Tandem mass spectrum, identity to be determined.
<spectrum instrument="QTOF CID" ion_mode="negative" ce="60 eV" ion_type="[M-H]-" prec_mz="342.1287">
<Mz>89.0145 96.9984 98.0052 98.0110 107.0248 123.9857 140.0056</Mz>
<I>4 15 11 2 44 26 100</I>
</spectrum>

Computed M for [M-H]-: 342.1287 + 1.0073 = 343.1360
60 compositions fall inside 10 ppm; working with C18H21N3O2S (+1.5 ppm; RDBE 10).
With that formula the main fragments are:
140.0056 C5H4N2OS-, loss of C13H16NO
123.9857 C5H2NOS-, loss of C13H18N2O
96.9984 C4H3NS-, loss of C14H17N2O2
Best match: NC(=O)c1ccsc1NC(=O)CN1CCCC1Cc1ccccc1 [C18H21N3O2S]
